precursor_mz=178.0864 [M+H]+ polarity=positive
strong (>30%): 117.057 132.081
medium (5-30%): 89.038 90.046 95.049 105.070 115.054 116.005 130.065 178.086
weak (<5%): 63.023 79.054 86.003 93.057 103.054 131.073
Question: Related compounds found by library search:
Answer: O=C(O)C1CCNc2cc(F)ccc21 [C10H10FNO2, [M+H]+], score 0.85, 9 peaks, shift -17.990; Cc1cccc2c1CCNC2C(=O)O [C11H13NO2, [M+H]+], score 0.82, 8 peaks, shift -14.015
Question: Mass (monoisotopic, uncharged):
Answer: 177.0790
Question: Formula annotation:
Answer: C10H11NO2
Question: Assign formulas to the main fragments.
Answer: 132.081 C9H10N+, 130.065 C9H8N+, 117.057 C8H7N+, 115.054 C9H7+, 105.070 C8H9+, 90.046 C7H6+, 89.038 C7H5+, 79.054 C6H7+
Question: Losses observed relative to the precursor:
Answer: CH2O2 (formic acid (or H2O + CO)) to 132.081
Question: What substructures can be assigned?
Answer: carboxylic acid, aniline nitrogen, benzene ring
Question: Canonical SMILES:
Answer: O=C(O)C1CCNc2ccccc21
Question: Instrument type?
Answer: Orbitrap ID-X, MSn scans merged into one pseudo-MS2
Question: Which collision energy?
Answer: stepped or merged NCE 20/30/40/60
